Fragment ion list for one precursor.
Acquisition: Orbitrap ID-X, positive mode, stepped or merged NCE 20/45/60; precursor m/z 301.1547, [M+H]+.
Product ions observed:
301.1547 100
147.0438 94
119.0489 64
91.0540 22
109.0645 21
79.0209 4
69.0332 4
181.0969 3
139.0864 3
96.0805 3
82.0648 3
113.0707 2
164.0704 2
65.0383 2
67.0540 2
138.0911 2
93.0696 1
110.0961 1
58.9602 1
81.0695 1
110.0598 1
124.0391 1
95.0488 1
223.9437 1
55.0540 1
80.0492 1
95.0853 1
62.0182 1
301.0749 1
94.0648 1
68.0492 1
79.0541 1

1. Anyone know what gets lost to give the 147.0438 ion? C8H14N2O
2. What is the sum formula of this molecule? C17H20N2O3
3. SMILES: c12ccc(C(=O)N3CCC4(CC3)CNC(=O)C4)cc1COC2
